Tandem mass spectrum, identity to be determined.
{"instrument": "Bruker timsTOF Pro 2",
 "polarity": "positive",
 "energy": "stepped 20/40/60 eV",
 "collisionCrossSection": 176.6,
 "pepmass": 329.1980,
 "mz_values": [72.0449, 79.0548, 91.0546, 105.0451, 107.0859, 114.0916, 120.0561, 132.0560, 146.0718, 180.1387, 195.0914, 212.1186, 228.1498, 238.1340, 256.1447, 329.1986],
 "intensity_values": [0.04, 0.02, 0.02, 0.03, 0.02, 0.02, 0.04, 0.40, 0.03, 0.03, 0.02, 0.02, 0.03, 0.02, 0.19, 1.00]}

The [M+H]+ assignment implies a neutral mass of 329.1980 - 1.0073 = 328.1907 Da.
At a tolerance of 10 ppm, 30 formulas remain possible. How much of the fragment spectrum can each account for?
C11H24N10S +0.3 ppm, 90%
C18H24N4O2 +2.4 ppm, 100%
C16H29N2O3P -2.6 ppm, 98%
C17H29ClN2O2 -3.1 ppm, 94%
C11H21FN10O +7.1 ppm, 100%
Fragment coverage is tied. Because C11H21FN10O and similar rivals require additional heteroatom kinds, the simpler C18H24N4O2 is chosen (+2.4 ppm; RDBE 9).
The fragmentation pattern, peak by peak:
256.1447 C15H18N3O+, loss of C3H7NO
132.0560 C7H6N3+, loss of C11H19NO2
120.0561 C6H6N3+, loss of C12H19NO2
105.0451 C6H5N2+, loss of C12H20N2O2
72.0449 C3H6NO+, loss of C15H19N3O
Explained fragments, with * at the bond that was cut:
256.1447 *C1CCC(C2CCN(c3ccncc3C#N)CC2)O1
120.0561 *N(*)c1ccncc1C#N
105.0451 *c1ccncc1C#N
72.0449 *C(=O)N(C)C
Answer: C18H24N4O2, CN(C)C(=O)C1CCC(C2CCN(c3ccncc3C#N)CC2)O1
The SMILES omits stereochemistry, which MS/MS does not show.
